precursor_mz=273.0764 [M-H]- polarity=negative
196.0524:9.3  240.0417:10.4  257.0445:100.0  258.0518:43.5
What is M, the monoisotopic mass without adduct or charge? 274.0841
Which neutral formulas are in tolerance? C13H16F2O2S (-0.8 ppm), C15H14O5 (-1.6 ppm), C11H10F4N4 (-1.8 ppm); 17 CHNOPSFCl formulas within 5 ppm
Elemental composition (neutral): C15H14O5
Main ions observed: 258.0518 C14H10O5-; 257.0445 C14H9O5-; 240.0417 C14H8O4-; 196.0524 C13H8O2-
To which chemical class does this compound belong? Stilbenes
Biosynthesis-based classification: Shikimates and Phenylpropanoids > Stilbenoids
Anyone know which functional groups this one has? phenol; methoxy; benzene ring
Deduced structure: COc1c(O)cc(C=Cc2cc(O)cc(O)c2)cc1O
Can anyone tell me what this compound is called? (E)-4-Methoxystilbene-3,3',5,5'-tetrol
Which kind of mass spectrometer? Orbitrap ID-X
Collision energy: NCE 30%
